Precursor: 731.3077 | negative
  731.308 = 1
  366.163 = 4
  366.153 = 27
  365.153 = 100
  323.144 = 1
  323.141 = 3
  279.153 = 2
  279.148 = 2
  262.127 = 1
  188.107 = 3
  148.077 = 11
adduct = [2M-H]-
neutral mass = 366.1580
formula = C21H22N2O4
fragments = 148.077 C9H10NO-
smiles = O=C(C)N1CCc2ccccc2C1CC(=O)NCc1cccc(C(=O)O)c1
instrument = Bruker timsTOF Pro 2
collision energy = stepped 20/40/60 eV
ccs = 264.5
